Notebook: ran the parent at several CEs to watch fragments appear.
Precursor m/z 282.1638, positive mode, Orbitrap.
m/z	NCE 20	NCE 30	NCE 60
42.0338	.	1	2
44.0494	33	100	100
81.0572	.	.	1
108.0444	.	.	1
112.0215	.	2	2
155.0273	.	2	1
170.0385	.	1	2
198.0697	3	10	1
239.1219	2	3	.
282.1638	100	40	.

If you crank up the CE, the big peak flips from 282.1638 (C14H24N3OS+) to 44.0494 (C2H6N+).
{"adduct": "[M+H]+", "fragments": "198.0697 C8H12N3OS+; 44.0494 C2H6N+", "formula": "C14H23N3OS", "name": "Xanomeline", "smiles": "CCCCCCOc1nsnc1C1=CCCN(C)C1"}
